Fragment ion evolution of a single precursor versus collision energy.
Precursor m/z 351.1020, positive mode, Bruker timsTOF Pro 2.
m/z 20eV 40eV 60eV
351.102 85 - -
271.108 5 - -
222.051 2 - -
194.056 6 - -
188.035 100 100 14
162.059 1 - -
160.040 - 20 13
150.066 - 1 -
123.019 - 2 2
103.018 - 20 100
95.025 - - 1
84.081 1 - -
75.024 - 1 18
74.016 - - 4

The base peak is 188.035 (C10H6NO3+) when the collision energy is low and 103.018 (C7H3O+) when it is high.
Adduct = [M+H]+
Formula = C16H18N2O5S
Smiles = CN1C(=O)c2ccc(C(=O)N3CCCC(S(C)(=O)=O)C3)cc2C1=O
Name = 5-(3-methanesulfonylpiperidine-1-carbonyl)-2-methyl-2,3-dihydro-1H-isoindole-1,3-dione
